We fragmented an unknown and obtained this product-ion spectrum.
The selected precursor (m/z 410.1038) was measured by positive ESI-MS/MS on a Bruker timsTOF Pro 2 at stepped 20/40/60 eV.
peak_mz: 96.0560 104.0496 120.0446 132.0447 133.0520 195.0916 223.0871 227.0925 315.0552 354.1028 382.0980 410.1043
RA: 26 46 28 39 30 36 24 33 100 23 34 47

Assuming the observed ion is [M+H]+, M is 410.1038 - 1.0073 = 409.0965 Da.
formula_candidates=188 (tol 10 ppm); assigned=C18H15N7O3S; error=+2.0 ppm; rdbe=15
Explaining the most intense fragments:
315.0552 C14H11N4O3S+, loss of C4H5N3
132.0447 C8H6NO+, loss of C10H10N6O2S
120.0446 C7H6NO+, loss of C11H10N6O2S
104.0496 C7H6N+, loss of C11H10N6O3S
96.0560 C4H6N3+, loss of C14H10N4O3S
Candidate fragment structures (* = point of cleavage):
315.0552 *S(=O)(=O)c1ccc(NC(=O)Cn2nnc3ccccc32)cc1
132.0447 *CC(=O)Nc1ccc(*)cc1
120.0446 *C(=O)Nc1ccc(*)cc1
96.0560 *Nc1ncccn1
Conclusion: 2-(1H-1,2,3-benzotriazol-1-yl)-N-{4-[(pyrimidin-2-yl)sulfamoyl]phenyl}acetamide, C18H15N7O3S, O=C(Cn1nnc2ccccc21)Nc1ccc(S(=O)(=O)Nc2ncccn2)cc1.
